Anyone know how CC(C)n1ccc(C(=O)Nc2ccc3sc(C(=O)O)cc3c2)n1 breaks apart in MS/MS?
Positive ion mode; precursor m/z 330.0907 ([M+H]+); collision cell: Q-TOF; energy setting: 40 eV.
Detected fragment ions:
95.025 1.00 (C4H3N2O+), 137.071 0.42 (C7H9N2O+), 148.022 0.09 (C8H6NS+), 176.017 0.08 (C9H6NOS+), 270.034 0.02 (C13H8N3O2S+)
CCS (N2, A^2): 183.4
